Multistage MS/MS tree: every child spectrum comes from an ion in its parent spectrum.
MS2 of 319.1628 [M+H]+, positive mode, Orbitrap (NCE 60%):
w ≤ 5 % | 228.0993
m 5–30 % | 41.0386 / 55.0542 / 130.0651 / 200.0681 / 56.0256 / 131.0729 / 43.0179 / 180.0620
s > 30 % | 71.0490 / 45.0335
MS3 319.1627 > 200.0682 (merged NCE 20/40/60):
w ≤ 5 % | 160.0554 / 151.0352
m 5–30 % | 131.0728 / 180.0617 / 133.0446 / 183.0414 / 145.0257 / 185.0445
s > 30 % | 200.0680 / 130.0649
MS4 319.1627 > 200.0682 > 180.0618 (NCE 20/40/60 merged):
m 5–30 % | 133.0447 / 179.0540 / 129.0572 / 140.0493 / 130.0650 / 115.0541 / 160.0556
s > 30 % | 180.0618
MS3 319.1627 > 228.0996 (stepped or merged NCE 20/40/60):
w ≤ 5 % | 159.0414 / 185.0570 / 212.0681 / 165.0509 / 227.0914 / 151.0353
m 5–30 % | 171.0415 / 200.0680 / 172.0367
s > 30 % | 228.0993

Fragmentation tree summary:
C15H22F3N2O2+ -(C5H13NO2)-> C10H9F3N+ -(FH)-> C10H8F2N+
C15H22F3N2O2+ -(C3H9NO2)-> C12H13F3N+
formula	C15H21F3N2O2
smiles	COCCCCC(=NOCCN)c1ccc(C(F)(F)F)cc1
name	fluvoxamine
